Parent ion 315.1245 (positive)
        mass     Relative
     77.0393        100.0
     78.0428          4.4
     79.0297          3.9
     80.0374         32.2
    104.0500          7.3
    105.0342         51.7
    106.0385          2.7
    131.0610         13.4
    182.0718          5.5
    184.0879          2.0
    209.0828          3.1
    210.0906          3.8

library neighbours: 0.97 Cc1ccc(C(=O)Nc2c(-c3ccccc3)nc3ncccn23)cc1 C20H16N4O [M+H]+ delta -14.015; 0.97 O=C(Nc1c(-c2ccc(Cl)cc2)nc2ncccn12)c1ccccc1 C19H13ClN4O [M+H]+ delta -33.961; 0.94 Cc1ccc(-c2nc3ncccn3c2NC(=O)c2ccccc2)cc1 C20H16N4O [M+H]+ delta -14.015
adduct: [M+H]+
candidate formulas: C16H23FOS2 (-0.7 ppm), C19H14N4O (+1.5 ppm), C9H20F2N6S2 (+4.2 ppm), C12H19N4O4P (+9.0 ppm); 47 CHNOPSFCl formulas within 10 ppm
formula: C19H14N4O
smiles: O=C(Nc1c(-c2ccccc2)nc2ncccn12)c1ccccc1
instrument: Bruker timsTOF Pro 2
collision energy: 60 eV
ccs: 174.7
